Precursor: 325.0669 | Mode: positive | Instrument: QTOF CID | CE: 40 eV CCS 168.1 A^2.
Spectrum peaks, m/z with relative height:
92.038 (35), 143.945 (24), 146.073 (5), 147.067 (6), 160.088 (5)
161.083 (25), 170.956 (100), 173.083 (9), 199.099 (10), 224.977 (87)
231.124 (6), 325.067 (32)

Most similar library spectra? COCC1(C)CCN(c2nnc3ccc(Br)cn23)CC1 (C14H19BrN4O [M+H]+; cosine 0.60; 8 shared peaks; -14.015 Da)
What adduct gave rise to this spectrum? [M+H]+
How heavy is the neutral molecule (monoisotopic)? 324.0586
What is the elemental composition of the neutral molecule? C13H17BrN4O
Predicted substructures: methoxy; pyridine; piperidine; aryl bromide
Candidate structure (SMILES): COC1(C)CCN(c2nnc3ccc(Br)cn23)CC1
